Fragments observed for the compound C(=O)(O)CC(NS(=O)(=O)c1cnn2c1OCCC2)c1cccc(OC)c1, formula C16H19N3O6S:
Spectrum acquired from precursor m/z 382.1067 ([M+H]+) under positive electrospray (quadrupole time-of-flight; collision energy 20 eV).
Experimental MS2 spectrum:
intense (over 30%): 204.044 / 137.060 [C8H9O2+] / 187.017 [C6H7N2O3S+]. moderate (5 to 30%): 382.108 [C16H20N3O6S+] / 179.070 [C10H11O3+] / 161.060 [C10H9O2+] / 206.041 / 136.076 [C8H10NO+] / 322.086 [C14H16N3O4S+]. faint (up to 5%): 109.065 [C7H9O+] / 135.081 [C9H11O+].
